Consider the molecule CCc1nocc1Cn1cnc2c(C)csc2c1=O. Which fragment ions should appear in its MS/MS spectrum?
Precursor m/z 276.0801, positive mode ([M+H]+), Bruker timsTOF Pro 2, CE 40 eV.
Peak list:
tall at m/z 167.028.
medium at m/z 82.030, 140.017, 150.001.
short at m/z 112.022, 124.022.
